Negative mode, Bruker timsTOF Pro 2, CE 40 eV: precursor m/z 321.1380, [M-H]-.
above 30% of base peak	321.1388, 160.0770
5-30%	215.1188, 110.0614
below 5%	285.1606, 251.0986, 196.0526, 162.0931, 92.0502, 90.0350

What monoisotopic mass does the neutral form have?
322.1448
Precursor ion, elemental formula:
C17H22ClN2O2-
Assigned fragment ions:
285.1606 C17H21N2O2-, 215.1188 C13H15N2O-, 162.0931 C10H12NO-, 160.0770 C10H10NO-, 110.0614 C6H8NO-
Peak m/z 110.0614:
C6H8NO-
Loss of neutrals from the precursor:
ClH (hydrogen chloride) to 285.1606
Best-fit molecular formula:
C17H23ClN2O2
What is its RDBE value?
7
Substructures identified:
amide, benzene ring, aryl chloride
SMILES:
O=C(NC1CCCCC1)c1cc(NC(=O)CCC)ccc1Cl
